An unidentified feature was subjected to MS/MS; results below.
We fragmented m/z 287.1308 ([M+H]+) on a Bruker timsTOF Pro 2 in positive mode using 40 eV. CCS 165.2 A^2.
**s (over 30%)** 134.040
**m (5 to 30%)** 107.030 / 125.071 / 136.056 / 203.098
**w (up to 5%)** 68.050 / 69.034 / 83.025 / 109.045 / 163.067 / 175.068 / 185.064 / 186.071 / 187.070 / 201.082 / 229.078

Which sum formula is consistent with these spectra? C15H15FN4O. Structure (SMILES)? Cc1noc(C2CCN(Cc3cc(F)ccc3C#N)C2)n1.
